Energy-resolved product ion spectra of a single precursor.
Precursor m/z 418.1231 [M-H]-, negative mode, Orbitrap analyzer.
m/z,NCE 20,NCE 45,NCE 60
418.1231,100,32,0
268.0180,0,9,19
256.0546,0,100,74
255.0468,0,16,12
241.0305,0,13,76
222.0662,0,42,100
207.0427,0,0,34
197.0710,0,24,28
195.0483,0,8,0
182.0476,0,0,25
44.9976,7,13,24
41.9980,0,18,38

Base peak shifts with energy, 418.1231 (C23H20N3O3S-) first, then 222.0662 (C13H8N3O-) at the top of the ramp.
1. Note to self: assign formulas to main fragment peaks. 268.0180 C13H6N3O2S-, 256.0546 C13H10N3OS-, 222.0662 C13H8N3O-, 182.0476 C11H6N2O-, 41.9980 CNO-
2. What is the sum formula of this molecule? C23H21N3O3S
3. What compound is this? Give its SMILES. COc1cccc(CCC(=O)Nc2ccc3c(c2)Sc2ncccc2C(=O)N3C)c1
